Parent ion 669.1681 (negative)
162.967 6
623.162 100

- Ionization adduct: [M+HCOO]-
- Neutral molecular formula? C28H32O16
- Identify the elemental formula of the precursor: C29H33O18-
- Which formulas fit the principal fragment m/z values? 623.162 C28H31O16-
- How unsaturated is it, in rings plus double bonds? 13
- Into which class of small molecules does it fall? Flavonoids / Flavonoid glycosides
- Predicted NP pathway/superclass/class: Shikimates and Phenylpropanoids / Flavonoids
- Structural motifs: phenol, alcohol, methoxy, glycoside, benzene ring
- Structure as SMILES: COc1cc(-c2oc3cc(O)cc(O)c3c(=O)c2OC2OC(COC3OC(C)C(O)C(O)C3O)C(O)C(O)C2O)ccc1O
- Which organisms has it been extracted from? Calendula officinalis, Ginkgo biloba, Artemisia capillaris and others
- Instrument: Orbitrap ID-X
- Which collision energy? NCE 15
